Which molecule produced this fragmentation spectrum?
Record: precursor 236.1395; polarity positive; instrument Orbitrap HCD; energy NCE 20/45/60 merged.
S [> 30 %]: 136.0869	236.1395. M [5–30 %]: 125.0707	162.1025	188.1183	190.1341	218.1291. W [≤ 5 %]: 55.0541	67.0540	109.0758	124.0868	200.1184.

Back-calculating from [M+H]+, 236.1395 - 1.0073 yields a neutral mass of 235.1322 Da.
At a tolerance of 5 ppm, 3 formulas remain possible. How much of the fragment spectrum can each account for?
C12H17N3O2 +0.6 ppm, 98%
C9H18FN3O3 -4.2 ppm, 3%
C7H18ClN7 +4.3 ppm, 3%
m/z 190.1341 unexplained by C7H18ClN7; explained by C12H17N3O2 as C11H16N3+.
With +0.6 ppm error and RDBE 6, C12H17N3O2 fits the fragments better than the alternatives.
Explaining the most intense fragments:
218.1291 C12H16N3O+, loss of water (H2O)
200.1184 C12H14N3+, loss of two waters (H4O2)
190.1341 C11H16N3+, loss of formic acid (or H2O + CO) (CH2O2)
188.1183 C11H14N3+, loss of CH4O2
162.1025 C9H12N3+, loss of C3H6O2
136.0869 C7H10N3+, loss of C5H8O2
124.0868 C6H10N3+, loss of C6H8O2
109.0758 C6H9N2+, loss of C6H9NO2
Structure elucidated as C1CC(C(=O)O)CCN1c1nc(C)cc(C)n1; its formula is C12H17N3O2.
